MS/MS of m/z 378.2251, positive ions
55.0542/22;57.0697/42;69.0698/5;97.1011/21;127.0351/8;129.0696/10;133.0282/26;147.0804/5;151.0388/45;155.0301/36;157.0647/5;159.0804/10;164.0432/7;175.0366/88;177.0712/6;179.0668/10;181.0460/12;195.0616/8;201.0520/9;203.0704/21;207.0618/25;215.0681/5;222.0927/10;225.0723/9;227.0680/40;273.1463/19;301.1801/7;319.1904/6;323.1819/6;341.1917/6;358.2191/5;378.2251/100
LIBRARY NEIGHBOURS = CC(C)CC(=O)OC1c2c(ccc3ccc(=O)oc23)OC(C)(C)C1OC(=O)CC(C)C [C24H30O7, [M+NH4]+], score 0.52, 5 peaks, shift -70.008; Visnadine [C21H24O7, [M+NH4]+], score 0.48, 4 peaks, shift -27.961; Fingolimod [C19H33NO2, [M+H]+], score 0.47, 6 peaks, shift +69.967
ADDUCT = [M+H]+
CANDIDATE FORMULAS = C19H30F3NO3 (+0.1 ppm), C17H32F5NS (+0.7 ppm), C12H30F3N7OS (-1.7 ppm), C17H35N3O2S2 (+2.0 ppm), C12H27F4N7O2 (+4.2 ppm); 17 CHNOPSFCl formulas within 5 ppm
FORMULA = C19H30F3NO3
FRAGMENTS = 227.0680 C12H10F3O+, 175.0366 C8H6F3O+, 57.0697 C4H9+
RDBE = 4
GROUPS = alcohol, primary amine, benzene ring, trifluoromethyl
SMILES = CCCCCCCOc1ccc(CCC(N)(CO)CO)cc1C(F)(F)F
NAME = Amiselimod
INSTRUMENT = Orbitrap ID-X
COLLISION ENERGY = NCE 20/30/60 merged
